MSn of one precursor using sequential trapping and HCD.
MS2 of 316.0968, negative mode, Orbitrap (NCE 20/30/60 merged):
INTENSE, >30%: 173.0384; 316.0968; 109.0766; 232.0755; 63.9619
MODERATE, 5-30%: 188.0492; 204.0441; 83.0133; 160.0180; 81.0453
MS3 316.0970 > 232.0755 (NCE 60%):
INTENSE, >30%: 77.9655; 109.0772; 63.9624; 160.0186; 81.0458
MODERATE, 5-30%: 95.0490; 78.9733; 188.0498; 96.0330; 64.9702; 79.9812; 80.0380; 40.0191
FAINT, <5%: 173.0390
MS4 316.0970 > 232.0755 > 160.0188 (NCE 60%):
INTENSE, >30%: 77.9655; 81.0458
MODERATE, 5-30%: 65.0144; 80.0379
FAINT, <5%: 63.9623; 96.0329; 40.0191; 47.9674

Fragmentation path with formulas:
C12H18N3O5S- -(C4H4O2)-> C8H14N3O3S- -(C4H8O)-> C4H6N3O2S-
ADDUCT	[M-H]-
FORMULA	C12H19N3O5S
SMILES	CCn1cc(S(=O)(=O)N2CCOC(CC(=O)O)C2)nc1C
